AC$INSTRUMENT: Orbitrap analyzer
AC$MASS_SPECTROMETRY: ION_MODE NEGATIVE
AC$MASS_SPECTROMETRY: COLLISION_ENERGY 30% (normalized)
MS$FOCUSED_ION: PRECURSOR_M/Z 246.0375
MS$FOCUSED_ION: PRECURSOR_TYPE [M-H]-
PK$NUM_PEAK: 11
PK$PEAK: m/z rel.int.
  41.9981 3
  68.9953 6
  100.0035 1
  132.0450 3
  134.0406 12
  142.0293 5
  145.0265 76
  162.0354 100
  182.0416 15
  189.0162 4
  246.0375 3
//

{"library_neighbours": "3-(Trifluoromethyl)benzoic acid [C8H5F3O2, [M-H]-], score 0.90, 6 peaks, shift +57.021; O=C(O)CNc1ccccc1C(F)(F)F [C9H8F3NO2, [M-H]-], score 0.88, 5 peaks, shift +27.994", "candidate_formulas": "C7H15ClFNO3S (+1.0 ppm), C10H8F3NO3 (-3.4 ppm), C6H14ClNO7 (-4.5 ppm); 15 CHNOPSFCl formulas within 5 ppm", "formula": "C10H8F3NO3", "fragments": "182.0416 C9H6F2NO-; 162.0354 C9H5FNO-; 145.0265 C7H4F3-; 142.0293 C9H4NO-; 68.9953 CF3-; 41.9981 CNO-", "smiles": "O=C(O)CNC(=O)c1ccccc1C(F)(F)F"}
